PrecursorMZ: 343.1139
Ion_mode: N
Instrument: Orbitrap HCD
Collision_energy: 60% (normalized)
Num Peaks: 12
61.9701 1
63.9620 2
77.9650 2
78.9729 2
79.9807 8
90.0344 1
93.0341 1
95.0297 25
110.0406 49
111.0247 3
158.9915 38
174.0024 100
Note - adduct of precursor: [M-H]-. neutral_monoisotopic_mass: 344.1206. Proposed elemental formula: C15H21FN2O4S. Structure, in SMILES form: CC1CN(C(=O)CCCNS(=O)(=O)c2ccc(F)cc2)CCO1.
